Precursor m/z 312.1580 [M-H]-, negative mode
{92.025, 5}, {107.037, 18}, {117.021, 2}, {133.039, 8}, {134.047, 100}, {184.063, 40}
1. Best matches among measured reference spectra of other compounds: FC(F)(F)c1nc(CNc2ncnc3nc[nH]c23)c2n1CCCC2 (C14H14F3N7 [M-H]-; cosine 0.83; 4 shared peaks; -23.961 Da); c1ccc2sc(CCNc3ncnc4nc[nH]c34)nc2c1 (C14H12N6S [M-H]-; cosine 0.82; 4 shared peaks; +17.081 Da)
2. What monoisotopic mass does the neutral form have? 313.1651
3. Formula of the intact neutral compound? C15H19N7O
4. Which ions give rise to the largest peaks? 184.063 C9H6N5-, 134.047 C5H4N5-
5. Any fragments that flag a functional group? 134.047 = deprotonated adenine
6. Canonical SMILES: c1nc2ncnc(N3CC(OC)CC3c3nc(C)c(C)[nH]3)c2[nH]1
7. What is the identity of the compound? 6-[(2S,4R)-2-(4,5-dimethyl-1H-imidazol-2-yl)-4-methoxypyrrolidin-1-yl]-7H-purine
8. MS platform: Bruker timsTOF Pro 2
9. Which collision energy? 40 eV
10. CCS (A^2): 177.3
